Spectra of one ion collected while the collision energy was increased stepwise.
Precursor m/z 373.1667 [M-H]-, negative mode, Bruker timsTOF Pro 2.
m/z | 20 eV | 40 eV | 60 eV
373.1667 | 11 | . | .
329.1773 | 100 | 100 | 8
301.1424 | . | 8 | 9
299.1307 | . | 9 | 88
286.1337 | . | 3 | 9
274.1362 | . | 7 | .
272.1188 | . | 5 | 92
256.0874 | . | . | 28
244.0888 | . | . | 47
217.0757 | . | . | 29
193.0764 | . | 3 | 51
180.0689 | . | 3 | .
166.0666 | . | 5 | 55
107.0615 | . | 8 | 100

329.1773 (C21H21N4-) is most intense at low collision energy but is overtaken by 107.0615 (C6H7N2-) at high collision energy.
1. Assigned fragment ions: 329.1773 C21H21N4-; 299.1307 C19H15N4-; 272.1188 C18H14N3-; 256.0874 C17H10N3-; 244.0888 C16H10N3-; 193.0764 C13H9N2-; 166.0666 C12H8N-; 107.0615 C6H7N2-
2. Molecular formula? C22H22N4O2
3. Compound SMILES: c1cccc2nc3c(c(C(=O)O)c12)CN(CC)CC3=Cc1cnn2c1CCC2
